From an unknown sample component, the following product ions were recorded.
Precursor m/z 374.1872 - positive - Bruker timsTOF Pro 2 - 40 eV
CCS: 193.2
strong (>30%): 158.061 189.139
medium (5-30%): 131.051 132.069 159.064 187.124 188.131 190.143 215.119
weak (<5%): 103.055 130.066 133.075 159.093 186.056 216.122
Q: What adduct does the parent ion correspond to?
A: [M+H]+
Q: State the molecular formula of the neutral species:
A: C23H23N3O2
Q: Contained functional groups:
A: amide, aniline nitrogen, benzene ring, pyridine, piperidine
Q: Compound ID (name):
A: 3-(2-{5H,6H,6aH,7H,8H,9H,10H-pyrido[1,2-a]quinoxalin-5-yl}-2-oxoethyl)-1,2-dihydroisoquinolin-1-one
Q: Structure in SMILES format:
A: O=C(Cc1cc2ccccc2c(=O)[nH]1)N1CC2CCCCN2c2ccccc21
